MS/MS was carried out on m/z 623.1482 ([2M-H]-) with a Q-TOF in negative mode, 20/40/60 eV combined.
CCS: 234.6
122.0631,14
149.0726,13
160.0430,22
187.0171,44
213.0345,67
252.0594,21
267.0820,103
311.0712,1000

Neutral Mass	312.0780
Formula	C13H16N2O5S
Fragments	187.0171 C6H7N2O3S-
Groups	carboxylic acid; methoxy; sulfonamide; pyridine; pyrrolidine
Smiles	COc1cncc(S(=O)(=O)N2C3CCC2C(C(=O)O)C3)c1
